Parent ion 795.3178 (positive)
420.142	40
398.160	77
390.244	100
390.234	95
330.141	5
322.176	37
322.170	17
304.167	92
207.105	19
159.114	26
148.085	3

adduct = [2M+H]+
formula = C20H20FN5O3
groups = amide; lactam; benzene ring; furan; aryl fluoride
smiles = Cc1c(NC(=O)C2CC(=O)N(Cc3ccco3)C2)nnn1Cc1ccccc1F
instrument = Bruker timsTOF Pro 2
collision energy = 40 eV
ccs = 260.1
